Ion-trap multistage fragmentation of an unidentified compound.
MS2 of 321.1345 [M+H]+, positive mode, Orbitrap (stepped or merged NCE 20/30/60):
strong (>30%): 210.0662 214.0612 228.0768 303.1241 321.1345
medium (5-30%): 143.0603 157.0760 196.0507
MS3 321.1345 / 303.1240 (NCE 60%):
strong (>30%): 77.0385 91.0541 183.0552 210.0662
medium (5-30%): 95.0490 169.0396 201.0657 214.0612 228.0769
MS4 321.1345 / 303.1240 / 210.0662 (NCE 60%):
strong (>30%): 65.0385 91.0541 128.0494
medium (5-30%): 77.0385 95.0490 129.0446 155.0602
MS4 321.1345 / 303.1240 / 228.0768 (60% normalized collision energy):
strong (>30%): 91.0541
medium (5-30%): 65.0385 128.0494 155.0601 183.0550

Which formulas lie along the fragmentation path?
C18H17N4O2+, minus H2O gives C18H15N4O+, minus C6H7N gives C12H8N3O+
Q: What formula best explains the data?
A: C18H16N4O2
Q: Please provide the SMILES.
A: O=C(Nc1ccc(C)cc1)c1[nH]cnc1C(=O)Nc1ccccc1
